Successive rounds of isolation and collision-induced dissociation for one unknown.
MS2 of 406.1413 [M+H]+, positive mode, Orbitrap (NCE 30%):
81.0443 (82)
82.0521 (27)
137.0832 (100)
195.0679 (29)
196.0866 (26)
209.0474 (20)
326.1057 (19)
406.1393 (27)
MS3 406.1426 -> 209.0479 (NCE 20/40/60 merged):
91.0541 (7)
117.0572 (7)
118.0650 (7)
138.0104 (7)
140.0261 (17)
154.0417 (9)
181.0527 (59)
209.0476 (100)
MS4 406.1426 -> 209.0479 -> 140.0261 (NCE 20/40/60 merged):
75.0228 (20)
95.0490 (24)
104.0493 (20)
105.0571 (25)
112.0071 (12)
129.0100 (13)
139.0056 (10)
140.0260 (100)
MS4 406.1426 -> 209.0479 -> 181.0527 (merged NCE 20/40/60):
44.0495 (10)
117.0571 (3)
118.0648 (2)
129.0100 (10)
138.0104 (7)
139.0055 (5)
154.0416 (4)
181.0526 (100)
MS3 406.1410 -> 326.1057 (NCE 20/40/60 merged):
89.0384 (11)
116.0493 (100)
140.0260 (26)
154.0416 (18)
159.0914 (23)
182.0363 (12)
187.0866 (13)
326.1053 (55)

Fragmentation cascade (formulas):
C22H21ClN5O+ -(C12H11N3)-> C10H10ClN2O+ -(C3H3NO)-> C7H7ClN+
C22H21ClN5O+ -(C12H11N3)-> C10H10ClN2O+ -(CO)-> C9H10ClN2+
FORMULA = C22H20ClN5O
CLASS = Piperazines
SMILES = c1ccc(Cl)cc1N1CCN(Cc2cncn2Cc2ccc(C#N)cc2)CC1=O
